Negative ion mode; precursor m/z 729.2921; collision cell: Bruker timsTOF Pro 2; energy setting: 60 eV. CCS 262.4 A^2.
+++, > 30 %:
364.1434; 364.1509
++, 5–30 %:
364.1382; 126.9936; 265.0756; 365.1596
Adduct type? [2M-H]-. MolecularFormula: C18H24ClN3O3. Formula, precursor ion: C36H47Cl2N6O6-. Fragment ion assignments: 364.1434 C18H23ClN3O3-; 265.0756 C13H14ClN2O2-. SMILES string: O=C(NC1CCN(CC(=O)N2CCCC2)CC1)c1cc(Cl)ccc1O.
